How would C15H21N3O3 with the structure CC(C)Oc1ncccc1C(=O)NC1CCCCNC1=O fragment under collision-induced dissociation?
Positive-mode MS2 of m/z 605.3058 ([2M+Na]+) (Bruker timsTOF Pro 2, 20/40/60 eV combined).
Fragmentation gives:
144.006 4%
151.084 6%
272.101 31%
314.148 100%
